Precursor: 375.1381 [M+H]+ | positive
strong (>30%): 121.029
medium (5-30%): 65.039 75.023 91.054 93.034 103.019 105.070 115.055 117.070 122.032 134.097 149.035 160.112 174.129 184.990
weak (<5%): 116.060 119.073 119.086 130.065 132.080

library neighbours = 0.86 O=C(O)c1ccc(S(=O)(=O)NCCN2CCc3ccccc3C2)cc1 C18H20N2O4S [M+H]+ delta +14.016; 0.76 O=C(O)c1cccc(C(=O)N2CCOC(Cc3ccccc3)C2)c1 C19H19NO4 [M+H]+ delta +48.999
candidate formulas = C12H28ClN4O3PS (0.0 ppm), C14H25F2O7P (+0.6 ppm), C10H24FN6O4PS (+1.8 ppm), C19H22N2O4S (+2.1 ppm); 116 CHNOPSFCl formulas within 10 ppm
formula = C19H22N2O4S
fragments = 160.112 C11H14N+, 121.029 C7H5O2+, 117.070 C9H9+, 115.055 C9H7+, 105.070 C8H9+, 93.034 C6H5O+, 91.054 C7H7+, 65.039 C5H5+
diagnostic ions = 91.054 = benzyl/tropylium
smiles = CC(CNS(=O)(=O)c1ccc(C(=O)O)cc1)N1CCc2ccccc2C1
name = 4-{[2-(1,2,3,4-tetrahydroisoquinolin-2-yl)propyl]sulfamoyl}benzoic acid
instrument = Bruker timsTOF Pro 2
collision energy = 60 eV
ccs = 190.1
